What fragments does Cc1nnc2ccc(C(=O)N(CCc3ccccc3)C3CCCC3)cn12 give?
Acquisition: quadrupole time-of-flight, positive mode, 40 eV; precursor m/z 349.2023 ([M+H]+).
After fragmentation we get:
M/Z	110.0719	133.0640	134.0717	162.0668	177.0784	188.1443	281.1407	349.2035
Relative intensity	6	29	19	71	8	9	100	39
CCS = 184.0
